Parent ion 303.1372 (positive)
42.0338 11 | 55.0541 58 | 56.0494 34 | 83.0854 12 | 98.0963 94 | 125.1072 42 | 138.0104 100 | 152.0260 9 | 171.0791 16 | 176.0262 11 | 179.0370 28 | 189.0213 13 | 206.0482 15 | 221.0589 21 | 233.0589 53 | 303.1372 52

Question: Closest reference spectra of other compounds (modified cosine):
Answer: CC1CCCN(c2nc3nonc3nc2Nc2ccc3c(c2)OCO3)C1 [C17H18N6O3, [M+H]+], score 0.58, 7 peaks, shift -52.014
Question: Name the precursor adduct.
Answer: [M+H]+
Question: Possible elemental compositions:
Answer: C16H19ClN4 (+0.3 ppm), C13H22N2O4S (-0.3 ppm), C14H23FN2S2 (+4.2 ppm); 19 CHNOPSFCl formulas within 5 ppm
Question: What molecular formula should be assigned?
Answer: C16H19ClN4
Question: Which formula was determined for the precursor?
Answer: C16H20ClN4+
Question: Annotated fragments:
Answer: 233.0589 C11H10ClN4+, 221.0589 C10H10ClN4+, 98.0963 C6H12N+, 56.0494 C3H6N+, 55.0541 C4H7+
Question: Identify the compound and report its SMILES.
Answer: Cc1nnc(-c2cccc(Cl)c2)nc1N1CCC(C)CC1
Question: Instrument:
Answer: Orbitrap ID-X
Question: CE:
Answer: 60% (normalized)
